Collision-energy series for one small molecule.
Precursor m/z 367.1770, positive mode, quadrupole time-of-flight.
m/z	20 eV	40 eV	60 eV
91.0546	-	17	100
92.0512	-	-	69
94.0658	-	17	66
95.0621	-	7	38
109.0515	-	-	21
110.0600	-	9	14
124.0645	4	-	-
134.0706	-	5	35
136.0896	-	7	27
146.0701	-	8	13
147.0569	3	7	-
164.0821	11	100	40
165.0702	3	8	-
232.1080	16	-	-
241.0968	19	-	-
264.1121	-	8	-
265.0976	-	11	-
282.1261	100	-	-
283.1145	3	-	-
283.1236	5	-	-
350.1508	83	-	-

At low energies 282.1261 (C16H16N3O2+) dominates the spectrum; 91.0546 (C7H7+) does so at high energies.
ADDUCT: [M+NH4]+
FRAGMENTS: 350.1508 C20H20N3O3+; 282.1261 C16H16N3O2+; 232.1080 C12H14N3O2+; 164.0821 C8H10N3O+; 146.0701 C8H8N3+; 110.0600 C6H8NO+; 95.0621 C5H7N2+; 94.0658 C6H8N+
FORMULA: C20H19N3O3
SMILES: O=C(Cc1ccccc1)Nc1ccc(OCc2noc(C3CC3)n2)cc1
